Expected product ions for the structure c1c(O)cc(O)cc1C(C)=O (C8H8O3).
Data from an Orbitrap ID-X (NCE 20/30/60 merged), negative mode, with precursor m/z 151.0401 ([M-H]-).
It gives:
s over 30%: [151.0400]
m 5 to 30%: [41.0029; 65.0393; 107.0500; 109.0293]
w up to 5%: [55.0185]
